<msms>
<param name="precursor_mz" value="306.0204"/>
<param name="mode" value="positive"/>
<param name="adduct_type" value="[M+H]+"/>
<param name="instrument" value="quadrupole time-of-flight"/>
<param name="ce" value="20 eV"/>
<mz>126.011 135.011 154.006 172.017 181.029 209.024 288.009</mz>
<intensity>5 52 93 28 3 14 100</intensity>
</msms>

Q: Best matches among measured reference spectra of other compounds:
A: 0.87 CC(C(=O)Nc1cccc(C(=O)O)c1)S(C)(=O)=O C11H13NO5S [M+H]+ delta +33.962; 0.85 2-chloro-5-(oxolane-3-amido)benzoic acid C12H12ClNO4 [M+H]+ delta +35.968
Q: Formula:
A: C11H12ClNO5S
Q: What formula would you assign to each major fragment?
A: 288.009 C11H11ClNO4S+, 172.017 C7H7ClNO2+, 154.006 C7H5ClNO+, 135.011 C4H7O3S+, 126.011 C6H5ClN+
Q: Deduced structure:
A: CC(C(=O)Nc1cc(Cl)cc(C(=O)O)c1)S(C)(=O)=O
Q: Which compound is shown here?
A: 3-chloro-5-(2-methanesulfonylpropanamido)benzoic acid
